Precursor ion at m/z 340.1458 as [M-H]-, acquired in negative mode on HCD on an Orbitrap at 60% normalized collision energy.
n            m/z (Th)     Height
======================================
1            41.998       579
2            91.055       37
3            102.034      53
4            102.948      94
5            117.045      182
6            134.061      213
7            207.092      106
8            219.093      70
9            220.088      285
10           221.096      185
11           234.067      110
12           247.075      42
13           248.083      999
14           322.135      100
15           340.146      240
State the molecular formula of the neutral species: C22H19N3O
Functional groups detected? amide, benzene ring, pyridine, imidazole
Structure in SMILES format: Cc1cccc(C(=O)Nc2c(-c3ccccc3)nc3cc(C)ccn23)c1
